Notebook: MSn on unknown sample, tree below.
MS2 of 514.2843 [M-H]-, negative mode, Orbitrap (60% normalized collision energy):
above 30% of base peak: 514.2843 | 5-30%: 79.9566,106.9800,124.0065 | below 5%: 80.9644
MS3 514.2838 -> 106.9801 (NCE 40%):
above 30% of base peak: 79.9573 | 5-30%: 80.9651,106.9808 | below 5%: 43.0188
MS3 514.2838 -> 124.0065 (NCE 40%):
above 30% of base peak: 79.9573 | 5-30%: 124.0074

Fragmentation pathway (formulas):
C26H44NO7S- -(C24H41NO4)-> C2H3O3S-
C26H44NO7S- -(C24H38O4)-> C2H6NO3S-
What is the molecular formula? C26H45NO7S. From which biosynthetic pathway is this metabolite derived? Terpenoids; Steroids; Cholane steroids. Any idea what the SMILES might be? C1(O)CCC2(C)C(C1)CC(O)C1C2CC(O)C2(C)C(C(C)CCC(=O)NCCS(=O)(=O)O)CCC12. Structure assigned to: Taurocholic acid.
